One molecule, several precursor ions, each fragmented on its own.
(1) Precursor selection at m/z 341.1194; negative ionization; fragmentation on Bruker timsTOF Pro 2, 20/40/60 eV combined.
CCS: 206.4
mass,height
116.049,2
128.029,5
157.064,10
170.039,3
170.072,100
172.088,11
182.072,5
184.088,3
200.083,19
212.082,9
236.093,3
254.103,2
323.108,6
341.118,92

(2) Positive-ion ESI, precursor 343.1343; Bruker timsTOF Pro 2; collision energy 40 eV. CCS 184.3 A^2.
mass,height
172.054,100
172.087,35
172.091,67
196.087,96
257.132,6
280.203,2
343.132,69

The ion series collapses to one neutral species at 342.1267 from 341.1194 as [M-H]-, 342.1270 from 343.1343 as [M+H]+.
Predicted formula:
C16H18N6OS
What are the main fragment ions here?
from the [M-H]- precursor, 323.108 C16H15N6S-, 212.082 C12H10N3O-, 200.083 C11H10N3O-, 172.088 C10H10N3-, 170.072 C10H8N3-
Elucidated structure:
CCc1nsc(N2CC(O)CC2c2n[nH]c(-c3ccccc3)n2)n1
